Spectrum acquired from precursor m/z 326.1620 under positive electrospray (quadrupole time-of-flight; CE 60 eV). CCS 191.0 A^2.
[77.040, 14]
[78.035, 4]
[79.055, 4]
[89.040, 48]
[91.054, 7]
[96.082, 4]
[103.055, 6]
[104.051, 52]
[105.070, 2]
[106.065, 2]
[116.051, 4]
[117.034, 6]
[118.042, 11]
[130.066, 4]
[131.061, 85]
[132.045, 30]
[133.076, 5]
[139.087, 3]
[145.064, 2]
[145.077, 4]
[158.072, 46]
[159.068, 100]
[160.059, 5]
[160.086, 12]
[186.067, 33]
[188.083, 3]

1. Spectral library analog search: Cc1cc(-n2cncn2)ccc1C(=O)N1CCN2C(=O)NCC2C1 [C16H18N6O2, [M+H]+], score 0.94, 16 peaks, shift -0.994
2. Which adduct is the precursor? [M+H]+
3. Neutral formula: C17H19N5O2
4. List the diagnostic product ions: 77.040 = phenyl
5. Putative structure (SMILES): C1CCC2C(=O)NCC2N1C(=O)c1ccc(-n2cncn2)cc1C
